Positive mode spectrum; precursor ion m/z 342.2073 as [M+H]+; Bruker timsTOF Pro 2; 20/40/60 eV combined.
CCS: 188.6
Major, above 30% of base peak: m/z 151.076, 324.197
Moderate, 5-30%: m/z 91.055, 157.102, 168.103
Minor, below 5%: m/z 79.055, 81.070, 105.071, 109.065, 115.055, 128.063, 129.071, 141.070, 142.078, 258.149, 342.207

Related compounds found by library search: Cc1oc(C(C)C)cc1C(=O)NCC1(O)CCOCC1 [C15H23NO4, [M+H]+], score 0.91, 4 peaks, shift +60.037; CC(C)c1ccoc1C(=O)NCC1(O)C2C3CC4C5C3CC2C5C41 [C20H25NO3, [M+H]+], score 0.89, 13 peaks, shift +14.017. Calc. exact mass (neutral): 341.1991. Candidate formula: C21H27NO3. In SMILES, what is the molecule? Cc1oc(C(C)C)cc1C(=O)NCC1(O)C2C3CC4C5C3CC2C5C41.
